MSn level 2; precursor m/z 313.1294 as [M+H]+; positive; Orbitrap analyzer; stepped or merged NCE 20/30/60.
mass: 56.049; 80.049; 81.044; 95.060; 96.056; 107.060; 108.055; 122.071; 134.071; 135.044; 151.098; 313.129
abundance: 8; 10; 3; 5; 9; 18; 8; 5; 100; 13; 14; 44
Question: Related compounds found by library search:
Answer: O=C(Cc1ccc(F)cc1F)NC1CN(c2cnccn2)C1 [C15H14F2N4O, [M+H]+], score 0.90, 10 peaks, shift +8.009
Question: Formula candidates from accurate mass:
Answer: C12H21FO8 (+0.2 ppm), C16H16N4O3 (-0.4 ppm), C12H20F3N2O2P (+2.2 ppm); 22 CHNOPSFCl formulas within 5 ppm
Question: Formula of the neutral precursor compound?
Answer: C16H16N4O3
Question: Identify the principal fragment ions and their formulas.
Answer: 151.098 C7H11N4+; 135.044 C8H7O2+; 134.071 C7H8N3+; 108.055 C5H6N3+; 107.060 C6H7N2+; 96.056 C4H6N3+; 80.049 C5H6N+; 56.049 C3H6N+
Question: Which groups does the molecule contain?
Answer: amide; benzene ring; pyrimidine
Question: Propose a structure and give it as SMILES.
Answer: O=C(Cc1ccc2c(c1)OCO2)N1CC(Nc2ccncn2)C1
